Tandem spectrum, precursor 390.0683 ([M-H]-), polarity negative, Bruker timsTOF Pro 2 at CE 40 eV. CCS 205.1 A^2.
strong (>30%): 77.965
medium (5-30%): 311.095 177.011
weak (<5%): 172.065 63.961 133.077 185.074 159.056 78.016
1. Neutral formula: C18H18ClN3O3S
2. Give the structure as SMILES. NS(=O)(=O)N1CCc2ccc(NC(=O)C3CC3c3cccc(Cl)c3)cc21
